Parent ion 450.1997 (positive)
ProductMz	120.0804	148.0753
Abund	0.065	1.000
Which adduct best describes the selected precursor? [M+H]+
Monoisotopic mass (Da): 449.1926
Possible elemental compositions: C23H26F3N3O3 (-0.5 ppm), C16H35NO11S (-1.5 ppm), C16H23F4N9O2 (+3.0 ppm); 87 CHNOPSFCl formulas within 5 ppm
Which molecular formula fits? C23H26F3N3O3
How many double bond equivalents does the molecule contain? 11
Compound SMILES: O=C(NCc1cc2c([nH]c1=O)CCC2)NC(c1cccc(C(F)(F)F)c1)C1CCOCC1
Which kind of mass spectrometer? Orbitrap ID-X
Which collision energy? 60% (normalized)
